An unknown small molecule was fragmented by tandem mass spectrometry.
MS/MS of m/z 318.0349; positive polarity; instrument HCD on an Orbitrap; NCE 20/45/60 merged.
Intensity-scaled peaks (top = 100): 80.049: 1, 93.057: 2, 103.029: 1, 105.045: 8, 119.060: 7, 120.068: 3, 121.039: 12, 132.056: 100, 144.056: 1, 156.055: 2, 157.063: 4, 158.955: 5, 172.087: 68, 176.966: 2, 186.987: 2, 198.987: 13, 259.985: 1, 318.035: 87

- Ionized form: [M+H]+
- what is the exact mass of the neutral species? 317.0276
- Formula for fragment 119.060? C7H7N2+
- Molecular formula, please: C13H12BrN5
- Moieties: aniline nitrogen; nitrile; pyridine; pyrazole; aryl bromide
- Translate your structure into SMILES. N#Cc1ccc(N2CC(Cn3cc(Br)cn3)C2)nc1
